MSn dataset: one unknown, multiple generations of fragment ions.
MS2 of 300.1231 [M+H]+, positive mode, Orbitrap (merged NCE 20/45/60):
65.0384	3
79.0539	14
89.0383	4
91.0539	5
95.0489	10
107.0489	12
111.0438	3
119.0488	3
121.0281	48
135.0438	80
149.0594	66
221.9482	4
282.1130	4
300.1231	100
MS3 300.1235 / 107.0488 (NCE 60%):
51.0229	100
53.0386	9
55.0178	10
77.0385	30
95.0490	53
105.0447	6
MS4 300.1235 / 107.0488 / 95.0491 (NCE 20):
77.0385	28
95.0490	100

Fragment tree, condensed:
C17H18NO4+, minus C10H11NO3 gives C7H7O+, minus C gives C6H7O+
Proposed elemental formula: C17H17NO4
Output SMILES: CCOc1ccc(C(=O)NCc2cccc(C(=O)O)c2)cc1
